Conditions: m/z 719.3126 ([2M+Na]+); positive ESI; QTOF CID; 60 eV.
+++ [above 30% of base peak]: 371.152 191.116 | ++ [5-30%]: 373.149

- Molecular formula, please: C17H24N4O2S
- Fragment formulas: 191.116 C9H16N2NaO+
- RDBE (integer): 8
- Inferred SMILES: CCSc1ccc(NC(=O)N2CCCC(N3CCCC3=O)C2)cn1
